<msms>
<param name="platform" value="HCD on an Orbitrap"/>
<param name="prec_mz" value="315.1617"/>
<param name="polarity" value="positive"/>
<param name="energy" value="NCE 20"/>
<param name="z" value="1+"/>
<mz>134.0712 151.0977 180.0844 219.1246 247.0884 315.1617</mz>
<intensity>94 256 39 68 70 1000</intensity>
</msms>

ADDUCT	[M+H]+
NEUTRAL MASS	314.1543
PRECURSOR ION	C17H20FN4O+
FRAGMENTS	151.0977 C7H11N4+; 134.0712 C7H8N3+
FORMULA	C17H19FN4O
RDBE	10
GROUPS	amide, aniline nitrogen, benzene ring, pyrimidine, aryl fluoride
SMILES	Cc1ccc(CCC(=O)N2CC(Nc3ncccn3)C2)cc1F
